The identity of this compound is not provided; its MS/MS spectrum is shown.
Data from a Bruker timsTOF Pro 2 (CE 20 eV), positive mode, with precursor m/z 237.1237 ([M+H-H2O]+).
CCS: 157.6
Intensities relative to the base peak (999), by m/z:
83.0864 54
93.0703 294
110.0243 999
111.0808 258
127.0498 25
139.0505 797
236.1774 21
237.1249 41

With [M+H-H2O]+ as the ion type, we get M = 237.1237 + 17.0033 = 254.1270.
10 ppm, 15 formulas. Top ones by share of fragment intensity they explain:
C12H18N2O4 +1.3 ppm, 99%
C7H19ClN6O2 +4.7 ppm, 87%
C10H15FN6O -8.5 ppm, 25%
C11H21F2O2P +8.9 ppm, 26%
C12H18F4O -9.4 ppm, 14%
Of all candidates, C12H18N2O4 explains the product ions best (+1.3 ppm, RDBE 5).
So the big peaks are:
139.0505 C6H7N2O2+, loss of C6H10O
111.0808 C7H11O+, loss of C5H6N2O2
110.0243 C5H4NO2+, loss of C7H13NO
93.0703 C7H9+, loss of C5H8N2O3
83.0864 C6H11+, loss of C6H6N2O3
Give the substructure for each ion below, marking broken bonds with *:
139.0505 *CNC(=O)c1ncoc1C
111.0808 *CC(CC(C)C)C(*)=O
110.0243 *C(=O)c1ncoc1C
83.0864 *CC(*)CC(C)C
What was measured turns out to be c1(C)ocnc1C(=O)NCC(CC(C)C)C(=O)O, i.e. C12H18N2O4.
